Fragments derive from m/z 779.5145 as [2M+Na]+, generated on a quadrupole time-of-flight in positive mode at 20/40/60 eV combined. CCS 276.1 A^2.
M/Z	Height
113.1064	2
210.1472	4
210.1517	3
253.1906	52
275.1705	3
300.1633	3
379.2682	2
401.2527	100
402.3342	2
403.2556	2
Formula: C20H34N4O3
Fragments: 401.2527 C20H34N4NaO3+; 253.1906 C14H25N2O2+
Rdbe: 6
Smiles: C(O)(C(=O)N1CCCN(Cc2noc(C(C)(C)C)n2)CC1)C1CCCCC1
